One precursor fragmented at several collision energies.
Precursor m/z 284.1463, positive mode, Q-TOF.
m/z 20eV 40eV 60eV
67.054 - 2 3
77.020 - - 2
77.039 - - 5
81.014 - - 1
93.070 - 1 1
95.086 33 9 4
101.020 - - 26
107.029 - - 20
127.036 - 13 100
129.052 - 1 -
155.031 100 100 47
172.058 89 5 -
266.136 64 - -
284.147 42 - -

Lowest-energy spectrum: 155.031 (C8H5F2O+) on top. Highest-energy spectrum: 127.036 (C7H5F2+) on top.
What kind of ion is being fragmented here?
[M+H]+
Major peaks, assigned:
266.136 C15H18F2NO+, 172.058 C8H8F2NO+, 155.031 C8H5F2O+, 127.036 C7H5F2+, 107.029 C7H4F+, 95.086 C7H11+
Formula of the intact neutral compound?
C15H19F2NO2
Structure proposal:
Cc1cc(C(=O)NC2CCCC2(C)CO)c(F)cc1F
Proper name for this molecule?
2,4-difluoro-N-[2-(hydroxymethyl)-2-methylcyclopentyl]-5-methylbenzamide
